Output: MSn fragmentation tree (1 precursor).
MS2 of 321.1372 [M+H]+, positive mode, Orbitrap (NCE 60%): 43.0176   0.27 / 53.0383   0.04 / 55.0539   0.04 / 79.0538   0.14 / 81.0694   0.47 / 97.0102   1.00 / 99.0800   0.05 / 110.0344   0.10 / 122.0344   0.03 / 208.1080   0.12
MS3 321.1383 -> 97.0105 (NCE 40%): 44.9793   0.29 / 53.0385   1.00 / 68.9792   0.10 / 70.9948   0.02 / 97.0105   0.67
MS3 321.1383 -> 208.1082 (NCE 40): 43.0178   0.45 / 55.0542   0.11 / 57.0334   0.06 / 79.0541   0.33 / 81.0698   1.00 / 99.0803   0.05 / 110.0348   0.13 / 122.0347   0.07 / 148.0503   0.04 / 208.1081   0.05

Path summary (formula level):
C15H21N4O2S+ -(C10H16N4O2)-> C5H5S+
C15H21N4O2S+ -(C5H7NS)-> C10H14N3O2+
So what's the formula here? C15H20N4O2S. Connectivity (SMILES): n1cc(NC(=O)NCc2cccs2)cn1CC1CCCCO1.
